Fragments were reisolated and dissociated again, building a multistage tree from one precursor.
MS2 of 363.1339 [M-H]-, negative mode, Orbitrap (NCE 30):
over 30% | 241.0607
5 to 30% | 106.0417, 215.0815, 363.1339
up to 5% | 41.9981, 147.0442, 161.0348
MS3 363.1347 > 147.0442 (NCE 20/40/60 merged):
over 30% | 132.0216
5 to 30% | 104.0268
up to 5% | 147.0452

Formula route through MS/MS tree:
C21H19N2O4- -(C12H12N2O2)-> C9H7O2-
1. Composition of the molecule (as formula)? C21H20N2O4
2. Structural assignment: COc1ccc(CC(=O)Nc2cccc(C(=O)NCc3ccco3)c2)cc1
3. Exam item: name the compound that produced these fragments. N-(2-furylmethyl)-3-{[(4-methoxyphenyl)acetyl]amino}benzamide
